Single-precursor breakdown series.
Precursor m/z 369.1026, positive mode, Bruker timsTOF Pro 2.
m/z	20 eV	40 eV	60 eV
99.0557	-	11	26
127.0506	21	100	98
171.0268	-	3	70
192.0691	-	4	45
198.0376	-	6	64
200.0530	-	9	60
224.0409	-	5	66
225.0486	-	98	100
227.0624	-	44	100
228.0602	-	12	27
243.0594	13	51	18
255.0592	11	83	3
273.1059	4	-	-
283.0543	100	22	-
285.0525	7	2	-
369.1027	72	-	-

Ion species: [M+H]+
Give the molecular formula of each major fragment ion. 283.0543 C15H11N2O2S+, 255.0592 C14H11N2OS+, 243.0594 C13H11N2OS+, 225.0486 C13H9N2S+, 127.0506 C5H7N2O2+, 99.0557 C4H7N2O+
Anyone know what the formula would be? C18H16N4O3S
Elucidated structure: Cc1sc2ncn(CC(=O)N3CCNC3=O)c(=O)c2c1-c1ccccc1
Common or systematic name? 1-(2-{6-methyl-4-oxo-5-phenyl-3H,4H-thieno[2,3-d]pyrimidin-3-yl}acetyl)imidazolidin-2-one
